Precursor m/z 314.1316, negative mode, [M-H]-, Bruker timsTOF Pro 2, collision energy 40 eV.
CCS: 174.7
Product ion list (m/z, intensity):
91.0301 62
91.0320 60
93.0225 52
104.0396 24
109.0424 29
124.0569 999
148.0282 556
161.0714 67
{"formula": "C17H18FN3O2", "smiles": "Cc1ccc(F)c(N2CCCC(NC(=O)c3ccc[nH]3)C2=O)c1"}
